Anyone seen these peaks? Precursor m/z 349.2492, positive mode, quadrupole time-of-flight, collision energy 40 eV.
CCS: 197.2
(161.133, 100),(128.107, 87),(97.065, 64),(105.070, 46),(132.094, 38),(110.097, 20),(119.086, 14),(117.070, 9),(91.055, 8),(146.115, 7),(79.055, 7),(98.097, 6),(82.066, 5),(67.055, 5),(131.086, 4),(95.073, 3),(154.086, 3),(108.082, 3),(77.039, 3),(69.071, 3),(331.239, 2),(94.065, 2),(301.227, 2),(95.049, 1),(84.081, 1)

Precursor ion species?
[M+H]+
Theoretical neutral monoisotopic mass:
348.2413
Determine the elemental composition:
C20H32N2O3
Note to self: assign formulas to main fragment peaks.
161.133 C12H17+; 132.094 C10H12+; 128.107 C7H14NO+; 110.097 C7H12N+; 97.065 C6H9O+
What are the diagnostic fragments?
91.055 = benzyl/tropylium
Structure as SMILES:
CCC(C)(C)c1ccc(CNC(=O)N(C)CC2(O)CCOCC2)cc1
Identified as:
1-[(4-hydroxyoxan-4-yl)methyl]-1-methyl-3-{[4-(2-methylbutan-2-yl)phenyl]methyl}urea
